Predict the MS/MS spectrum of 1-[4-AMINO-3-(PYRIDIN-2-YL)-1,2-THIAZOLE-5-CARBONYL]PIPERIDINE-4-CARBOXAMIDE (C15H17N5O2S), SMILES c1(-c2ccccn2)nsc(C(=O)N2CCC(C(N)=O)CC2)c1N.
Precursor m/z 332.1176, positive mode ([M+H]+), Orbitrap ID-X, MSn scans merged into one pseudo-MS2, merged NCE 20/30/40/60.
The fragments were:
peak_mz	int
204.023	100
105.045	70
132.056	24
176.028	24
332.117	20
118.052	12
78.034	12
96.044	11
